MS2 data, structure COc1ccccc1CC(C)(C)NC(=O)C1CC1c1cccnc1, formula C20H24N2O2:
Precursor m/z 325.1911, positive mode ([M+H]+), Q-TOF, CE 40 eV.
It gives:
strong (>30%): 118.0656 [C8H8N+] 163.0871 [C9H11N2O+] 146.0605 [C9H8NO+] 121.0652 [C8H9O+]
medium (5-30%): 91.0548 [C7H7+] 120.0807 [C8H10N+] 135.0810 93.0706 [C7H9+]
weak (<5%): 117.0577 [C8H7N+] 203.1186 [C12H15N2O+] 128.0498 [C9H6N+]
Ion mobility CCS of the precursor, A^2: 189.6
